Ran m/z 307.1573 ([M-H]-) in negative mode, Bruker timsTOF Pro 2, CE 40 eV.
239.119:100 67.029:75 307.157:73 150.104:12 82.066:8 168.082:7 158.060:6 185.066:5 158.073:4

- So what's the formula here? C18H20N4O
- Inferred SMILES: Cc1[nH]c2ccccc2c1C(=O)N1CCCC(n2cccn2)C1
